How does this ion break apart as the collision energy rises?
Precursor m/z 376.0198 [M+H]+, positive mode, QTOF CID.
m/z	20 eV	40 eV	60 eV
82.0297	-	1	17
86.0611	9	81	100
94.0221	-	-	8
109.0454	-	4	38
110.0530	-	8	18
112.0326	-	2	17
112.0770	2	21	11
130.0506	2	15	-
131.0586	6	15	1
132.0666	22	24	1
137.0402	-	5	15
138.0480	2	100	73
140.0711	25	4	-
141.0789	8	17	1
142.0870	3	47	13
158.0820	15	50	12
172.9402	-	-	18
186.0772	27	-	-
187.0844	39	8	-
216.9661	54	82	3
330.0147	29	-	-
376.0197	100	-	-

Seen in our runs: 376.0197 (C14H16BrFNO5+) tops the low-energy scan, 86.0611 (C4H8NO+) tops the high-energy scan.
{"fragments": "330.0147 C13H14BrFNO3+; 216.9661 C8H7BrFO+; 187.0844 C8H13NO4+; 172.9402 C6H3BrF+; 158.0820 C7H12NO3+; 142.0870 C7H12NO2+; 141.0789 C7H11NO2+; 140.0711 C7H10NO2+", "formula": "C14H15BrFNO5", "smiles": "CC(Oc1ccc(F)cc1Br)C(=O)N1CCOC(C(=O)O)C1"}
